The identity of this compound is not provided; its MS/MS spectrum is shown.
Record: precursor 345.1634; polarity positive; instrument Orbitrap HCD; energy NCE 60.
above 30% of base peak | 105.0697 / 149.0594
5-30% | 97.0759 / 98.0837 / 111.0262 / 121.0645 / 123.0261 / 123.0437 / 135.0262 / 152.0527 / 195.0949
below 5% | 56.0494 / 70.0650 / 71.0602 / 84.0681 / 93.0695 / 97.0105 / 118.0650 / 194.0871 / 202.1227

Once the [M+H]+ adduct is accounted for, M = 345.1634 - 1.0073 = 344.1561 Da.
How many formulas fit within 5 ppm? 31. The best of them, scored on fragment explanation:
C19H24N2O2S +0.8 ppm, 100%
C11H20N8O5 +1.3 ppm, 89%
C16H25FN2O3S -2.5 ppm, 100%
Rather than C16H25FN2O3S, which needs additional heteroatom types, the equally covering C19H24N2O2S is selected (+0.8 ppm, RDBE 9).
Peak-by-peak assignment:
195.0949 C10H15N2S+, loss of C9H10O2
152.0527 C8H10NS+, loss of C11H15NO2
135.0262 C8H7S+, loss of C11H18N2O2
123.0261 C7H7S+, loss of C12H18N2O2
121.0645 C8H9O+, loss of C11H16N2OS
111.0262 C6H7S+, loss of C13H18N2O2
105.0697 C8H9+, loss of C11H16N2O2S
98.0837 C5H10N2+, loss of C14H15O2S
97.0759 C5H9N2+, loss of C14H16O2S
Proposed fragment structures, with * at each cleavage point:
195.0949 *C(CN1CCN(*)CC1)c1cccs1
121.0645 *C(=O)Cc1cccc(*)c1
111.0262 *CC(*)c1cccs1
105.0697 *Cc1cccc(C)c1
Output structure Cc1cccc(CC(=O)N2CCN(CC(O)c3cccs3)CC2)c1, formula C19H24N2O2S.
